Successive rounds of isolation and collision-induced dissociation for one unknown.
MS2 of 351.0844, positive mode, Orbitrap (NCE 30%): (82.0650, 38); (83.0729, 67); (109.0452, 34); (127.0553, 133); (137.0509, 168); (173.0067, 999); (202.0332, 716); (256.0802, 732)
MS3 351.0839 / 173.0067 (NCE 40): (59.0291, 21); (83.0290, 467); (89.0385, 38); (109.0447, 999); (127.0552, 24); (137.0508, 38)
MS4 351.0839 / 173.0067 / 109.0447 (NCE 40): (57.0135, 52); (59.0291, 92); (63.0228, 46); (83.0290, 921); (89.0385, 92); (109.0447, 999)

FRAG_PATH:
C13H20FN2O4S2+, minus C6H14N2O2S gives C7H6FO2S+, minus O2S gives C7H6F+
{"adduct": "[M+H]+", "formula": "C13H19FN2O4S2", "smiles": "Cc1ccc(S(=O)(=O)N2CCCC(NS(C)(=O)=O)C2)cc1F"}
